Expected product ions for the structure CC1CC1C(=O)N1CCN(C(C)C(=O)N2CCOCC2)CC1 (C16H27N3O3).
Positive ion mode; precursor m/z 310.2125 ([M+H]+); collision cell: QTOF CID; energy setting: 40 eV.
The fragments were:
strong (>30%): 83.0493 [C5H7O+] 113.1075 [C6H13N2+] 195.1497 [C11H19N2O+]
medium (5-30%): 126.0920 [C7H12NO+] 152.1075 [C9H14NO+]
CCS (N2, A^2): 180.9
